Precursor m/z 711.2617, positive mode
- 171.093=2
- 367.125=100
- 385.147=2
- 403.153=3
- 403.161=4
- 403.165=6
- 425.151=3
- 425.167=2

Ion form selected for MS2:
[2M+Na]+
Predicted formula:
C16H19F3N2O3
What's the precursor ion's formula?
C32H38F6N4NaO6+
Suggested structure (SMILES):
COC(=O)c1ccc(C(=O)N2CCN(C(C)C(F)(F)F)CC2)cc1
Instrument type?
Bruker timsTOF Pro 2
Energy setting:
40 eV
Collision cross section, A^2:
275.0
